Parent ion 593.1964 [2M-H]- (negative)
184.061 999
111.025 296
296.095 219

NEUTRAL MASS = 297.1013
FORMULA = C14H16FNO5
SMILES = O=C(O)C1CN(C(=O)CCOc2ccccc2F)CCO1
INSTRUMENT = Bruker timsTOF Pro 2
COLLISION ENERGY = 40 eV
CCS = 229.4
